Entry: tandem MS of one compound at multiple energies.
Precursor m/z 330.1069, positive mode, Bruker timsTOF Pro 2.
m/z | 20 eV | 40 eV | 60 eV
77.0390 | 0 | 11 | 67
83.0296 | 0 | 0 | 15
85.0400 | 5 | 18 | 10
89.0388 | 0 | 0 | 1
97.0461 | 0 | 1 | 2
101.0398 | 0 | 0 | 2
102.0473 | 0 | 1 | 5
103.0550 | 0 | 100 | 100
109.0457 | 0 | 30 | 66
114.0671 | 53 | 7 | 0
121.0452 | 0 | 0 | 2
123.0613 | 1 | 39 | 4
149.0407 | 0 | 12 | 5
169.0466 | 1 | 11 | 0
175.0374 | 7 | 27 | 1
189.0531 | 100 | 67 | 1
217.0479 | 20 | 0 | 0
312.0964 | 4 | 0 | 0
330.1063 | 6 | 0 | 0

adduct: [M+H]+
fragments: 217.0479 C10H8F3O2+; 189.0531 C9H8F3O+; 175.0374 C8H6F3O+; 114.0671 C4H8N3O+; 85.0400 C3H5N2O+; 77.0390 C6H5+
formula: C14H14F3N3O3
name: N-[(3-methyl-1,2,4-oxadiazol-5-yl)methyl]-3-[2-(trifluoromethoxy)phenyl]propanamide
smiles: Cc1noc(CNC(=O)CCc2ccccc2OC(F)(F)F)n1
